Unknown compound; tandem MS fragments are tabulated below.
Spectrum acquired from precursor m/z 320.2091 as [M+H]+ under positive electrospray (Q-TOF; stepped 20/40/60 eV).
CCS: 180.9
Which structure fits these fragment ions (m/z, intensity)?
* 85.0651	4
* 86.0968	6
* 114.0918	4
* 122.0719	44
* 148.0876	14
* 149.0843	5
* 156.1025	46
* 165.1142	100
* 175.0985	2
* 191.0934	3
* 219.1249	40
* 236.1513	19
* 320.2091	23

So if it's [M+H]+, the molecule itself is 320.2091 - 1.0073 = 319.2018 Da.
At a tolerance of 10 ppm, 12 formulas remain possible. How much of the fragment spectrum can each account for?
C13H26FN5O3 -0.5 ppm, 100%
C14H30N3O3P -2.1 ppm, 80%
C15H30ClN3O2 -2.6 ppm, 80%
C16H25N5O2 +3.1 ppm, 100%
Equal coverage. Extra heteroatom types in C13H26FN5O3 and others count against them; C16H25N5O2 stands (+3.1 ppm, RDBE 7).
Annotated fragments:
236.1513 C11H18N5O+, loss of C5H8O
219.1249 C11H15N4O+, loss of C5H11NO
165.1142 C8H13N4+, loss of C8H13NO2
156.1025 C8H14NO2+, loss of C8H12N4
122.0719 C6H8N3+, loss of C10H18N2O2
The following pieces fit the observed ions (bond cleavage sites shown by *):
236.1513 *NCCC(=O)N1CCN(c2ncccn2)CC1
219.1249 *CCC(=O)N1CCN(c2ncccn2)CC1
165.1142 *N1CCN(c2ncccn2)CC1
156.1025 *C(=O)CCNC(=O)C(C)CC
These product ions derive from CCC(C)C(=O)NCCC(=O)N1CCN(c2ncccn2)CC1, molecular formula C16H25N5O2.
